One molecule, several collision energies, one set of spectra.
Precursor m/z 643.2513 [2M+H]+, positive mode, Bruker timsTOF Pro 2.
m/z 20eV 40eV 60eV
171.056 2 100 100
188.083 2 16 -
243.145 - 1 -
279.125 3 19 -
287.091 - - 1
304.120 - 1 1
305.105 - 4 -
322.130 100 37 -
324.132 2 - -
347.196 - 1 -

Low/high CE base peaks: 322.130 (C17H16N5O2+) / 171.056 (C10H7N2O+).
fragments: 322.130 C17H16N5O2+, 279.125 C16H15N4O+, 188.083 C10H10N3O+, 171.056 C10H7N2O+
formula: C17H15N5O2
smiles: NC(=O)Nc1ccc(NC(=O)c2ccn(-c3ccccc3)n2)cc1
